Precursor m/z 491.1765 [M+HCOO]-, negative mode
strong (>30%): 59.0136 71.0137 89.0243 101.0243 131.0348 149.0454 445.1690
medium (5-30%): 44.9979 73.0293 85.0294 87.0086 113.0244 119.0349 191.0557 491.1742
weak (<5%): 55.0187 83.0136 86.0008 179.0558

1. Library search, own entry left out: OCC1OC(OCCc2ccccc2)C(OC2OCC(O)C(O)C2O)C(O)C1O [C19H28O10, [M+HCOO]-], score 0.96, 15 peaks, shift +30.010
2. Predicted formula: C20H30O11
3. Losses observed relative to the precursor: CH2O2 (formic acid from the adduct) to 445.1690
4. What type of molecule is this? Carbohydrates and carbohydrate conjugates
5. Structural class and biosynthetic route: Shikimates and Phenylpropanoids / Phenylethanoids (C6-C2)
6. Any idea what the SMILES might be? COc1ccc(CCOC2OC(COC3OCC(O)C(O)C3O)C(O)C(O)C2O)cc1
7. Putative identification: 2-(4-methoxyphenyl)ethyl 6-O-a-L-arabinopyranosyl-b-D-glucopyranoside
8. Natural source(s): Rhodiola rosea, Rhodiola heterodonta
9. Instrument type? Orbitrap ID-X, MSn scans merged into one pseudo-MS2
10. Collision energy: stepped or merged NCE 15/20/40/60
